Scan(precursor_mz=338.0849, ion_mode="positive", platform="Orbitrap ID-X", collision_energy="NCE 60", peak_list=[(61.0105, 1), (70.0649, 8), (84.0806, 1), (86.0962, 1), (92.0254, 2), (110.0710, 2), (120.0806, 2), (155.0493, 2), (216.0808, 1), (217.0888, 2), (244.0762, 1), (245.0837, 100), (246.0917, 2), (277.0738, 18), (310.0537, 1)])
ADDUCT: [M+H]+
FORMULA: C19H15NO3S
SMILES: c12ccccc1cc(-c1nc3cc(S(=O)(=O)CC)ccc3o1)cc2
NAME: Ezutromid
